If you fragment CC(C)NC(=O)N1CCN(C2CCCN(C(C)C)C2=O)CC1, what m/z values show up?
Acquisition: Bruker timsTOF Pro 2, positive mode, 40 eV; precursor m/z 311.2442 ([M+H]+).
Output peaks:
{mz=70.0665 I=37, mz=112.1130 I=1000, mz=114.1289 I=53, mz=139.1238 I=562, mz=141.1394 I=27, mz=153.1398 I=25, mz=183.1500 I=21, mz=224.1766 I=45, mz=226.1925 I=262, mz=252.1712 I=28}
